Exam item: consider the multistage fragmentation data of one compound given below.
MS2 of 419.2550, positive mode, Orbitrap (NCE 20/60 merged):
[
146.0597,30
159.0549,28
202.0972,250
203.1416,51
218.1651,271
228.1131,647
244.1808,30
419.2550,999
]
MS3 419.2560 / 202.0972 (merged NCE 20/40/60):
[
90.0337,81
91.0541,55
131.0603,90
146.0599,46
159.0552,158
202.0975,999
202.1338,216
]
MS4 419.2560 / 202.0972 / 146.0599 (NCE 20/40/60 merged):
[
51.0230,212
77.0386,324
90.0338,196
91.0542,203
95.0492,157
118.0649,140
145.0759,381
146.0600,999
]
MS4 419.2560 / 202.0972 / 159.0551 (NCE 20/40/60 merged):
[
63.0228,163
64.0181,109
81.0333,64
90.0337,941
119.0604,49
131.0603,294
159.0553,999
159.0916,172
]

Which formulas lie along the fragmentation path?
C24H31N6O+, minus C13H19N3 gives C11H12N3O+, minus C2H4N2 gives C9H8NO+
C24H31N6O+, minus C13H19N3 gives C11H12N3O+, minus C2H5N gives C9H7N2O+
Give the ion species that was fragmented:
[M+H]+
Formula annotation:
C24H30N6O
Translate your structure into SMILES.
Cn1c(N2CCN(c3nc(C(C)(C)C)nc4c3CCC4)CC2)nc2ccccc2c1=O
